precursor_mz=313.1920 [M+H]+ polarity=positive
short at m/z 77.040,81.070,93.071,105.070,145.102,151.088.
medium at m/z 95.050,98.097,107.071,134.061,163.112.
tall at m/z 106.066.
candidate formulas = C14H27F3N2S (+0.1 ppm), C19H24N2O2 (+3.0 ppm), C11H28N4O4S (+5.1 ppm), C15H30ClFO3 (-6.5 ppm); 26 CHNOPSFCl formulas within 10 ppm
formula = C19H24N2O2
fragments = 163.112 C11H15O+, 134.061 C8H8NO+, 106.066 C7H8N+, 98.097 C6H12N+, 95.050 C6H7O+
groups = amide, pyridine, piperidine, furan
smiles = Cc1ccc(C2CC(C)CCN2C(=O)CCc2ccncc2)o1
instrument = Bruker timsTOF Pro 2
collision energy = 40 eV
ccs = 182.3
